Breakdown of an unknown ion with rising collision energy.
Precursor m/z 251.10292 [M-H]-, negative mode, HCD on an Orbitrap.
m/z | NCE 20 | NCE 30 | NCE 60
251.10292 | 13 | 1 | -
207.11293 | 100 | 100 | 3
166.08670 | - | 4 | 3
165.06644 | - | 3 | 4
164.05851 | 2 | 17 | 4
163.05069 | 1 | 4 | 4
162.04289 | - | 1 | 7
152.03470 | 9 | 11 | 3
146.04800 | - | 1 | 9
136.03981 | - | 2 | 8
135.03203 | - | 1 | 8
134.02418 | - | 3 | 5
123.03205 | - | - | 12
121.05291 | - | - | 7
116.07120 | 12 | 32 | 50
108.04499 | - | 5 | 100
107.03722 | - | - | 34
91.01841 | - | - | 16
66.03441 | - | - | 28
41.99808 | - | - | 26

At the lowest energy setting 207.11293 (C11H15N2O2-) is the base peak; at the highest, 108.04499 (C6H6NO-) is.
Q: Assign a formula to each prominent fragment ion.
207.11293 C11H15N2O2-; 164.05851 C8H8N2O2-; 123.03205 C6H5NO2-; 116.07120 C5H10NO2-; 108.04499 C6H6NO-; 107.03722 C6H5NO-; 91.01841 C6H3O-; 66.03441 C4H4N-
What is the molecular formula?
C12H16N2O4
SMILES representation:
CCCN(CC(=O)O)C(=O)c1ccc(C)[nH]c1=O
